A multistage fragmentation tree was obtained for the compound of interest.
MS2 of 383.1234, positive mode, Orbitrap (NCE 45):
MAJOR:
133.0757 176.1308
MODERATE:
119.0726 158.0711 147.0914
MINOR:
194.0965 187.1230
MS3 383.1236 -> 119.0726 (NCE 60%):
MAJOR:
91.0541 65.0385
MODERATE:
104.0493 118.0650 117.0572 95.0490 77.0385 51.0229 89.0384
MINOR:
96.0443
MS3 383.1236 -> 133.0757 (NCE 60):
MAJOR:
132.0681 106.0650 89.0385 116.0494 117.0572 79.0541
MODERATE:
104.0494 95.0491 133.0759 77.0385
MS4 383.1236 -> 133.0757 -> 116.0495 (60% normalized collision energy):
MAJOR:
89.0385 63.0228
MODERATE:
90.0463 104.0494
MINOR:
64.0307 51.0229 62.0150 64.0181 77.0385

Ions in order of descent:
C18H21F2N2O3S+ -(C10H12F2NO3S)-> C8H9N+
C18H21F2N2O3S+ -(C10H12F2O3S)-> C8H9N2+ -(H3N)-> C8H6N+
What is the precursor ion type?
[M+H]+
From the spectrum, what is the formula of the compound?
C18H20F2N2O3S
Annotation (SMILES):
CCCN1Cc2cccc(NS(=O)(=O)c3ccccc3OC(F)F)c2C1
